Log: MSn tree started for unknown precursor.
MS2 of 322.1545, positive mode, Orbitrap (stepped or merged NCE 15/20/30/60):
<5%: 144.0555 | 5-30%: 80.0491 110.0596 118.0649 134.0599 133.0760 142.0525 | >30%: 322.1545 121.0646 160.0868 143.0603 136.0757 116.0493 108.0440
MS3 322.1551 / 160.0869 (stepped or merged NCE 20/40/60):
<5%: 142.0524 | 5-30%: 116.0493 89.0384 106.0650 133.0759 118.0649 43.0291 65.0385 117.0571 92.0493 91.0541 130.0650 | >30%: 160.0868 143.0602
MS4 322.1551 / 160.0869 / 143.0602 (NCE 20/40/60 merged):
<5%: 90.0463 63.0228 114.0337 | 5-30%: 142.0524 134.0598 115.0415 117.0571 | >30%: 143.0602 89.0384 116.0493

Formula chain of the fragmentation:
C19H20N3O2+, minus C10H10O2 gives C9H10N3+, minus H3N gives C9H7N2+
Q: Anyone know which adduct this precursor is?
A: [M+H]+
Q: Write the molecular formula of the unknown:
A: C19H19N3O2
Q: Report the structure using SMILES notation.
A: c1cccc2c(C=NNC(=O)CCc3ccc(OC)cc3)c[nH]c12
